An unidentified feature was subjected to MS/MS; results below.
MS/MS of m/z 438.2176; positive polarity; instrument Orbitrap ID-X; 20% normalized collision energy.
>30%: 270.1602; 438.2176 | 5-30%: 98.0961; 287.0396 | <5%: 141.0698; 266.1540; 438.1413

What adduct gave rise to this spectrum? [M+H]+. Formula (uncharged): C28H27N3O2. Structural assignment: O=c1ccc(-c2ccccc2)nn1CC1CCN(C(=O)Cc2cccc3ccccc23)CC1.
